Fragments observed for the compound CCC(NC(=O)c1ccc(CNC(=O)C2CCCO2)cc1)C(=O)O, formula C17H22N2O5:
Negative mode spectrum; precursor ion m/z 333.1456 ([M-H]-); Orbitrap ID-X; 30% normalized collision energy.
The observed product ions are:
114.055:15[C5H8NO2-] 119.049:4[C8H7O-] 130.086:7[C6H12NO2-] 160.075:4[C10H10NO-] 174.091:7[C11H12NO-] 204.101:100[C12H14NO2-] 287.138:3[C16H19N2O3-] 289.154:60[C16H21N2O3-] 333.143:14[C17H21N2O5-]
